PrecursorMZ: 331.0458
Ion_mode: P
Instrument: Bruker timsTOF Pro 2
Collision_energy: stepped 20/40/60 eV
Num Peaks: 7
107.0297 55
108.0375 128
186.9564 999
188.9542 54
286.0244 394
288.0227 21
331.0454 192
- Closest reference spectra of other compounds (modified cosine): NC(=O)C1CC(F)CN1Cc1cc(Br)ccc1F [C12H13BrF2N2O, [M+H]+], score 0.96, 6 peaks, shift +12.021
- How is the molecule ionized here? [M+H]+
- Formula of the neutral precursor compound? C13H16BrFN2O2
- Precursor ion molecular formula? C13H17BrFN2O2+
- So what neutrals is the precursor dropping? CH3NO (formamide (or NH3 + CO)) to 286.0244
- Which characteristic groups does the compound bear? amide; tertiary amine; benzene ring; morpholine; aryl fluoride; aryl bromide
- Identify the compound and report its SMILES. CC1OCCN(Cc2ccc(Br)cc2F)C1C(N)=O
